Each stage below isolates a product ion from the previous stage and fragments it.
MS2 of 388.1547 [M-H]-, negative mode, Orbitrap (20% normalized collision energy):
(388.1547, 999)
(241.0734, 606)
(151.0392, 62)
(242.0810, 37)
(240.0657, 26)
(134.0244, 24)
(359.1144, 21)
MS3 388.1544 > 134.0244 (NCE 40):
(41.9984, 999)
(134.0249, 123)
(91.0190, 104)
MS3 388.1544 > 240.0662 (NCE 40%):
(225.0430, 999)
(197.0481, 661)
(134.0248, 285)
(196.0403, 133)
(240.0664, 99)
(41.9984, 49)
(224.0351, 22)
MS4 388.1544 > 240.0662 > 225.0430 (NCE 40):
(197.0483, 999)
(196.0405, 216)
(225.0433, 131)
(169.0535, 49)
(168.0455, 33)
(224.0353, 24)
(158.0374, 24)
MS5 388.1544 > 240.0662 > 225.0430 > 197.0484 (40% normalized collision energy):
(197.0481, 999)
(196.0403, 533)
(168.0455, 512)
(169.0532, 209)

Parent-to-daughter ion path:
C24H22NO4- -(C17H18O2)-> C7H4NO2-
C24H22NO4- -(C10H12O)-> C14H10NO3- -(CH3)-> C13H7NO3- -(CO)-> C12H7NO2-
Formula	C24H23NO4
Smiles	c1ccccc1C(=O)C(CC)Oc1cccc(NC(=O)c2cccc(OC)c2)c1
